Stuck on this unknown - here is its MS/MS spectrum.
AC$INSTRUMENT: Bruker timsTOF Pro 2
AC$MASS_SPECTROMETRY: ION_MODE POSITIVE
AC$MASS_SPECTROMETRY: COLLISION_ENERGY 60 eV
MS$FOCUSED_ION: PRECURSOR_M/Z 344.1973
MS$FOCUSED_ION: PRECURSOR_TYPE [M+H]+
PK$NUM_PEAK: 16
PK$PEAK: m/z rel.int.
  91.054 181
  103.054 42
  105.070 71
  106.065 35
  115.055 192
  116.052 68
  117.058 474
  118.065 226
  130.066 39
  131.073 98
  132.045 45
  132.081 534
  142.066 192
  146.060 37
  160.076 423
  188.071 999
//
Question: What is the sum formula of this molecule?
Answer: C19H25N3O3
Question: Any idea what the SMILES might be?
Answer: C=C(C)CCN(CC(=O)NC)C(=O)c1ccc2c(c1)CCC(=O)N2C
